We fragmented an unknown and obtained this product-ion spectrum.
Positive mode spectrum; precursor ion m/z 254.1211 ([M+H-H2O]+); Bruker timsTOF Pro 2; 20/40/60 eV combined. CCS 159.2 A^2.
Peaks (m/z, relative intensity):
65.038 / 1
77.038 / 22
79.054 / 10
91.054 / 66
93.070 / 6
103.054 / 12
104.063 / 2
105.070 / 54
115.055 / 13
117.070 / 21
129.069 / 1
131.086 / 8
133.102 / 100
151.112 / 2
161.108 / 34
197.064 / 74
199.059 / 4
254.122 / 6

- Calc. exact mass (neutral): 271.1242
- What's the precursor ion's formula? C13H20NO2S+
- Main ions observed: 197.064 C10H13O2S+, 133.102 C10H13+, 77.038 C6H5+
- Assign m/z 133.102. C10H13+
- Which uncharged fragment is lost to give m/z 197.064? C3H7N
- Informative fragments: 77.038 = phenyl
- Candidate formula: C13H21NO3S
- Degrees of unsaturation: 4
- Functional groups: alcohol; sulfonamide; benzene ring
- Assigned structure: CC(O)CNS(=O)(=O)c1ccc(C(C)(C)C)cc1
